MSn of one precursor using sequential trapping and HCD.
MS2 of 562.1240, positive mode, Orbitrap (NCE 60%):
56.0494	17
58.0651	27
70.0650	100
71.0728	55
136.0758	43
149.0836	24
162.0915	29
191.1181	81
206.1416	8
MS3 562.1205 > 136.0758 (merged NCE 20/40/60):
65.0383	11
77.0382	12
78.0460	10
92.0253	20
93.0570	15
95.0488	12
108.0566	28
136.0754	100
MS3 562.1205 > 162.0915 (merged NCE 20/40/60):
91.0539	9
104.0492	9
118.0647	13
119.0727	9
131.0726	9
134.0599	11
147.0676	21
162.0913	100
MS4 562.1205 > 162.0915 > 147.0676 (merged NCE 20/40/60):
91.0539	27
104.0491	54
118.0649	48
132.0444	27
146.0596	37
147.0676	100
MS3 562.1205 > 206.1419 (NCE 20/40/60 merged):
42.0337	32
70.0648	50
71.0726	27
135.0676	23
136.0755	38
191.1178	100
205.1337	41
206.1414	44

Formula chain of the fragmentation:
C23H29BrN7O3S+ -(C15H19BrN6O2S)-> C8H10NO+
C23H29BrN7O3S+ -(C13H17BrN6O2S)-> C10H12NO+ -(CH3)-> C9H9NO+
Adduct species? [M+H]+. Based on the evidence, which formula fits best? C23H28BrN7O3S. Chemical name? ALK inhibitor 1. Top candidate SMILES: CNS(=O)(=O)c1ccccc1Nc1nc(Nc2ccc(N3CCN(C)CC3)cc2OC)ncc1Br.
